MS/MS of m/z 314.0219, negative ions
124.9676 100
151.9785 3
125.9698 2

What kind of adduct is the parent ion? [M-H]-. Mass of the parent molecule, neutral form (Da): 315.0289. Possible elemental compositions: C12H8F3N3O2S (+0.8 ppm), C7H9ClF3N7S (+3.5 ppm), C18H6FN3S (+8.0 ppm), C9H12F3N3O2S2 (-9.9 ppm); 74 CHNOPSFCl formulas within 10 ppm. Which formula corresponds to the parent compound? C12H8F3N3O2S. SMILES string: NC(=O)c1ccc(NC(=O)c2scnc2C(F)(F)F)cc1. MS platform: Bruker timsTOF Pro 2. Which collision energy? 60 eV. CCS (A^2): 174.2.
